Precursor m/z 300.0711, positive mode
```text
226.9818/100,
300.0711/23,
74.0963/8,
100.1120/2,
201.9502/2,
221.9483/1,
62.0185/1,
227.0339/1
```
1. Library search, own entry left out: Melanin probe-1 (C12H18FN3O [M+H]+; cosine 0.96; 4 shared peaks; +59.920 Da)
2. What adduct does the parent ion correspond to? [M+H]+
3. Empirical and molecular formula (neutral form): C12H18BrN3O
4. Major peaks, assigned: 226.9818 C8H8BrN2O+; 74.0963 C4H12N+
5. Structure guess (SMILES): CCN(CC)CCNC(=O)c1ccc(Br)cn1
6. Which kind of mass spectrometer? Orbitrap ID-X
7. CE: 20% (normalized)
